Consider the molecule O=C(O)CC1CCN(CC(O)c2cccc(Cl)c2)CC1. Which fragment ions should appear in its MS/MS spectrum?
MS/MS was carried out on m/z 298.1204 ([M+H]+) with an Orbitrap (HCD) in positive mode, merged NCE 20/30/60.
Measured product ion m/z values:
large, above 30% of base peak: [280.110 [C15H19ClNO2+],298.120 [C15H21ClNO3+]]
medium, 5-30%: [81.069 [C6H9+],85.064 [C5H9O+],103.054 [C8H7+],139.030 [C8H8Cl+]]
small, below 5%: [43.018 [C2H3O+],67.054 [C5H7+],71.049 [C4H7O+],79.054 [C6H7+],82.065 [C5H8N+],125.015 [C7H6Cl+],130.065 [C9H8N+],131.073 [C9H9N+],166.041 [C9H9ClN+],168.057 [C9H11ClN+]]
